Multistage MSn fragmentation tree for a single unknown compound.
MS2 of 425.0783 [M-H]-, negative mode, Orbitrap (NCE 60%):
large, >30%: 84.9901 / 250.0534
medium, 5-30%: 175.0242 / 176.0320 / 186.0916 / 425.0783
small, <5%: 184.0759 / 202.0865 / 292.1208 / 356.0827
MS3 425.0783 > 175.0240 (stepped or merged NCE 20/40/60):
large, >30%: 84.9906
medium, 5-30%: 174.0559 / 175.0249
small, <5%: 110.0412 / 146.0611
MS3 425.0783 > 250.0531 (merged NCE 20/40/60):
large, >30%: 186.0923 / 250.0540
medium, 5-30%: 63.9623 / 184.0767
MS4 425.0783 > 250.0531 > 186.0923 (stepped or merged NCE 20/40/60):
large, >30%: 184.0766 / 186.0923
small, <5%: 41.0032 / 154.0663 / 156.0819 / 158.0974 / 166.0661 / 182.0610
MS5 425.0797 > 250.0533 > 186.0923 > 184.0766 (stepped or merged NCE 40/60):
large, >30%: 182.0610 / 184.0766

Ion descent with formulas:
C19H16F3N2O4S- -(C7H4F3NO)-> C12H12NO3S- -(O2S)-> C12H12NO- -(H2)-> C12H10NO-
1. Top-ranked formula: C19H17F3N2O4S
2. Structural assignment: O=C1CCc2cc(S(=O)(=O)Nc3ccc(OC(F)(F)F)cc3)cc3c2N1CCC3
